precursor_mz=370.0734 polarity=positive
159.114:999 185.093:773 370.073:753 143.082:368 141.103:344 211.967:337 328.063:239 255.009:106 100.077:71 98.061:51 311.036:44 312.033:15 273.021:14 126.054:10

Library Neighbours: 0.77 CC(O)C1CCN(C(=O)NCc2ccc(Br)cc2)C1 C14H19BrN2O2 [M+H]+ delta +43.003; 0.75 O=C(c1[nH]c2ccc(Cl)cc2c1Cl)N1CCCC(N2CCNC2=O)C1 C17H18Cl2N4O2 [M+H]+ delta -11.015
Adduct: [M+H]+
Neutral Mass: 369.0647
Candidate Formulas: C10H19Cl2F2N3O5 (-2.3 ppm), C19H12FNO6 (+3.4 ppm), C16H17Cl2N3O3 (+3.9 ppm), C23H15NS2 (+4.2 ppm), C15H16F5NS2 (+4.6 ppm); 138 CHNOPSFCl formulas within 10 ppm
Formula: C16H17Cl2N3O3
Fragments: 211.967 C9H4Cl2NO+, 185.093 C8H13N2O3+, 159.114 C7H15N2O2+, 143.082 C6H11N2O2+, 141.103 C7H13N2O+
Smiles: CC(=O)NCC1CN(C(=O)c2[nH]c3ccc(Cl)cc3c2Cl)CCO1
Instrument: Bruker timsTOF Pro 2
Collision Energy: 20 eV
